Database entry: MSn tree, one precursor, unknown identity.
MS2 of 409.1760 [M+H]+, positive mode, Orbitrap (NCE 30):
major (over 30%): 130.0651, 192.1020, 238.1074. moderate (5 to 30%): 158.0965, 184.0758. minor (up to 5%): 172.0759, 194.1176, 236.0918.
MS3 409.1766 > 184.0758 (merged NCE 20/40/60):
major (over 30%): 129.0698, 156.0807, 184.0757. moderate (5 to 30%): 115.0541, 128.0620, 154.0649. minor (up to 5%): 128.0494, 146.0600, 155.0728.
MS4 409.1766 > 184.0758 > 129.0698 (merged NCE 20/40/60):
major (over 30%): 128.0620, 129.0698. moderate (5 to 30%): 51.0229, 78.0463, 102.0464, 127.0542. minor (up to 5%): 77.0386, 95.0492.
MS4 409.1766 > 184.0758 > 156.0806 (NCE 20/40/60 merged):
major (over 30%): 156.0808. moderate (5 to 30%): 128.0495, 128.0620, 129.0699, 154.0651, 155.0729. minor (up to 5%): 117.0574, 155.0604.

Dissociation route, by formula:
C23H25N2O5+ -(C11H15NO4)-> C12H10NO+ -(C2HNO)-> C10H9+
C23H25N2O5+ -(C11H15NO4)-> C12H10NO+ -(CO)-> C11H10N+
formula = C23H24N2O5
smiles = COc1cc2c(cc1OC)CN(C(=O)CCc1c[nH]c3ccccc13)C(C(=O)O)C2
